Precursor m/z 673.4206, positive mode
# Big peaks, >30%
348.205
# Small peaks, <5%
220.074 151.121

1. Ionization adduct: [2M+Na]+
2. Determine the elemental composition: C20H27N3O
3. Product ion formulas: 348.205 C20H27N3NaO+; 220.074 C13H11NNaO+
4. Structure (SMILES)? CN(C)CC1CCN(C(=O)NCCc2ccc3ccccc3c2)C1
5. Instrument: Bruker timsTOF Pro 2
6. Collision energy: 20/40/60 eV combined
7. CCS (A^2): 253.5
